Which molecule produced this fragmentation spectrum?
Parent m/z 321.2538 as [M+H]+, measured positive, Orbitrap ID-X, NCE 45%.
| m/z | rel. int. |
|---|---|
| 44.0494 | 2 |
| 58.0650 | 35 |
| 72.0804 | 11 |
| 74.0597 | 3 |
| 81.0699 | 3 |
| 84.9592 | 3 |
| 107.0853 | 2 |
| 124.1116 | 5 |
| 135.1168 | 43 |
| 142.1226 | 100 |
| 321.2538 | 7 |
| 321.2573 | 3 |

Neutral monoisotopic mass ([M+H]+): 321.2538 - 1.0073 = 320.2465 Da
Against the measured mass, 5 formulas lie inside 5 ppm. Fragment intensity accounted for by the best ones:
C19H32N2O2 +0.5 ppm, 96%
C12H32N8S -1.7 ppm, 25%
C16H33FN2O3 -3.1 ppm, 73%
C14H33ClN6 +3.1 ppm, 23%
Taking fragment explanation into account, C19H32N2O2 ranks highest (+0.5 ppm; RDBE 5).
Annotated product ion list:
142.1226 C8H16NO+, loss of C11H17NO
135.1168 C10H15+, loss of C9H18N2O2
124.1116 C8H14N+, loss of C11H19NO2
72.0804 C4H10N+, loss of C15H23NO2
58.0650 C3H8N+, loss of C16H25NO2
Structural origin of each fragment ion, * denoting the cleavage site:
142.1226 *CN(C)CC1CCCC1O
135.1168 *C12CC3CC(CC(C3)C1)C2
124.1116 *CN(C)CC1CCCC1*
58.0650 *CN(C)C*
Output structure CN(CC(=O)NC12CC3CC(CC(C3)C1)C2)CC1CCCC1O, formula C19H32N2O2.
